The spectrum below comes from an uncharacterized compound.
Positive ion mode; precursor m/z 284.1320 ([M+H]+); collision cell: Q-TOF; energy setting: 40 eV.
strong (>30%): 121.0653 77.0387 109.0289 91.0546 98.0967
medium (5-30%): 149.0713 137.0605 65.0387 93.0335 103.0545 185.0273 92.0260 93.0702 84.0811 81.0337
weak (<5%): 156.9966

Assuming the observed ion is [M+H]+, M is 284.1320 - 1.0073 = 283.1247 Da.
Considering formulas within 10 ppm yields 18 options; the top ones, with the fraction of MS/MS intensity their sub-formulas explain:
C12H15F2N5O +0.9 ppm, 96%
C14H21NO3S +1.8 ppm, 96%
C14H18FNO4 +9.7 ppm, 94%
NOTE: C14H21NO3S and C12H15F2N5O tie on coverage -> reporting C14H21NO3S (+1.8 ppm, RDBE 5)
Taking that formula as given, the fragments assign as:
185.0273 C8H9O3S+, loss of C6H13N
121.0653 C8H9O+, loss of C6H13NO2S
103.0545 C8H7+, loss of C6H15NO3S
98.0967 C6H12N+, loss of C8H10O3S
93.0335 C6H5O+, loss of C8H17NO2S
92.0260 C6H4O+, loss of C8H18NO2S
91.0546 C7H7+, loss of C7H15NO3S
77.0387 C6H5+, loss of C8H17NO3S; phenyl
65.0387 C5H5+, loss of C9H17NO3S
The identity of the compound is c1cc(S(=O)(=O)N2CCC(C)CC2)ccc1OCC, formula C14H21NO3S.
